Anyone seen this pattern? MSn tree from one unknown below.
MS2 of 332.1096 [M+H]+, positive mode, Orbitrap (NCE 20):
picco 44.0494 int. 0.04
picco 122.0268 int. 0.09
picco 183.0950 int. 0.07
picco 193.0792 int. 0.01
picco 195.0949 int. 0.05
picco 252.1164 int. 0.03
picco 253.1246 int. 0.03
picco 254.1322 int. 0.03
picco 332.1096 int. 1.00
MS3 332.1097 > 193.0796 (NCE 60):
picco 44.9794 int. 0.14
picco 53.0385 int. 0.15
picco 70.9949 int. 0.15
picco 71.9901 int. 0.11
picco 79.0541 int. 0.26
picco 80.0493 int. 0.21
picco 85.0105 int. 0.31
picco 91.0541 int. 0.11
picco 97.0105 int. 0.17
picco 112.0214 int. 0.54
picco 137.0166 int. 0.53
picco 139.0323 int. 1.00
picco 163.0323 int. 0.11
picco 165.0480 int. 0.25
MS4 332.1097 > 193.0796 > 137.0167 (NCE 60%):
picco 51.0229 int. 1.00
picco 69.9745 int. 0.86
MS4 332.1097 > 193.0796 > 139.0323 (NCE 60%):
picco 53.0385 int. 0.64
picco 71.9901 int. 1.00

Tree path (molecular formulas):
C13H22N3O3S2+ -(C3H9NO3S)-> C10H13N2S+ -(C4H8)-> C6H5N2S+
C13H22N3O3S2+ -(C3H9NO3S)-> C10H13N2S+ -(C4H6)-> C6H7N2S+
{"formula": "C13H21N3O3S2", "smiles": "CS(=O)(=O)N(C)CC(=O)Nc1nc2c(s1)CC(CC)CC2"}
